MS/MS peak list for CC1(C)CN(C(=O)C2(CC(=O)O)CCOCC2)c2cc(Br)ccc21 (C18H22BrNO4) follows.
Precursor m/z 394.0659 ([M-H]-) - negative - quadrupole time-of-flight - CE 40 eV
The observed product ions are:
169.051 100
78.917 65
224.007 61
97.066 22
139.041 3
